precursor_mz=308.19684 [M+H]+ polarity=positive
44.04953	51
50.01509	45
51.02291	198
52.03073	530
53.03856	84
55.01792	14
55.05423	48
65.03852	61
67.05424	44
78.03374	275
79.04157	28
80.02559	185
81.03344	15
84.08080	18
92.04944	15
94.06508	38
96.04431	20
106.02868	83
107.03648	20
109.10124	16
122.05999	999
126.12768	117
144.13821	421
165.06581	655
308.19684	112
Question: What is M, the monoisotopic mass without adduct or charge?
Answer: 307.1896
Question: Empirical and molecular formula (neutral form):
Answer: C16H25N3O3
Question: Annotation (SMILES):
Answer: COc1ccc(CNC(=O)N2CCC(O)CC(C)(C)C2)nc1
Question: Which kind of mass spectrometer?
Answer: Orbitrap ID-X, MSn scans merged into one pseudo-MS2
Question: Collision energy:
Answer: NCE 20/30/40/60 merged
